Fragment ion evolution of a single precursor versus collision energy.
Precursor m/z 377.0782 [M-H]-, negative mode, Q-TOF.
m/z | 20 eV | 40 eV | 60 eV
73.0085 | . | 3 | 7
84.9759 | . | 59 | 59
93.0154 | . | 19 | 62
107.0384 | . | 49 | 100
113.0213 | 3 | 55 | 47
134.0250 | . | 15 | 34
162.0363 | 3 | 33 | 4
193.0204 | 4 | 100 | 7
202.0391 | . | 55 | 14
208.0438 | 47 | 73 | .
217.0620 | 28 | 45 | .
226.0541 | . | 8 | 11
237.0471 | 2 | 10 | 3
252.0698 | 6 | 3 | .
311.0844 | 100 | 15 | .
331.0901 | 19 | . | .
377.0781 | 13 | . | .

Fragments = 331.0901 C17H13F2N2O3-; 311.0844 C17H12FN2O3-; 217.0620 C11H9N2O3-; 208.0438 C10H10NO2S-; 202.0391 C10H6N2O3-; 162.0363 C9H5FNO-; 134.0250 C7H4NO2-; 113.0213 C6H3F2-
Formula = C18H16F2N2O3S
Name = 3-(2,5-difluorobenzoyl)-N-(4-methoxyphenyl)-1,3-thiazolidine-4-carboxamide
Smiles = COc1ccc(NC(=O)C2CSCN2C(=O)c2cc(F)ccc2F)cc1
